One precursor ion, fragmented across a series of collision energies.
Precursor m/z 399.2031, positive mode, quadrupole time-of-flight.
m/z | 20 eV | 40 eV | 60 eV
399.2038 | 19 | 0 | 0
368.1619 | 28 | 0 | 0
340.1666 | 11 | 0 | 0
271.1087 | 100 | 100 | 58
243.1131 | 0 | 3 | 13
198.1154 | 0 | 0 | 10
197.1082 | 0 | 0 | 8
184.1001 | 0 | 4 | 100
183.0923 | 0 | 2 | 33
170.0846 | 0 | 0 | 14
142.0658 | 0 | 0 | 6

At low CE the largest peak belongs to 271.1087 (C15H15N2O3+); by high CE, 184.1001 (C12H12N2+) is largest.
ADDUCT	[M+H]+
FRAGMENTS	368.1619 C20H22N3O4+, 340.1666 C19H22N3O3+, 271.1087 C15H15N2O3+, 243.1131 C14H15N2O2+, 184.1001 C12H12N2+, 183.0923 C12H11N2+, 170.0846 C11H10N2+
FORMULA	C21H26N4O4
NAME	3-(3,5-dimethyl-1-{4-[2-(methylcarbamoyl)pyrrolidine-1-carbonyl]phenyl}-1H-pyrazol-4-yl)propanoic acid
SMILES	CNC(=O)C1CCCN1C(=O)c1ccc(-n2nc(C)c(CCC(=O)O)c2C)cc1
